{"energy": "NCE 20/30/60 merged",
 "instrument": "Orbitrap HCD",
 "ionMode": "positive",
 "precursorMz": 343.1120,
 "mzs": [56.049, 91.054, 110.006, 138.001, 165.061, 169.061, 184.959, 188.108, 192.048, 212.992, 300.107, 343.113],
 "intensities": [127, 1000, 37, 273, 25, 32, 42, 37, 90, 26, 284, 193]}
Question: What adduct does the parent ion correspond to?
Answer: [M+H]+
Question: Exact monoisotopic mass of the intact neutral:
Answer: 342.1038
Question: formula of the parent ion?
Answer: C18H19N2O3S+
Question: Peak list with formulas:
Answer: 300.107 C17H18NO2S+, 192.048 C10H10NOS+, 138.001 C6H4NOS+, 110.006 C5H4NS+, 91.054 C7H7+
Question: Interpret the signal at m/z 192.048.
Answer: C10H10NOS+
Question: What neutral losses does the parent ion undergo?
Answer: CHNO (isocyanic acid) to 300.107
Question: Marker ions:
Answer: 91.054 = benzyl/tropylium
Question: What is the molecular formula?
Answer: C18H18N2O3S
Question: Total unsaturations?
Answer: 11
Question: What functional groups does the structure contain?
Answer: ester; urea; benzene ring; thiophene
Question: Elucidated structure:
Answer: CC1=C(C(=O)OCc2ccccc2)C(c2ccsc2)NC(=O)N1C
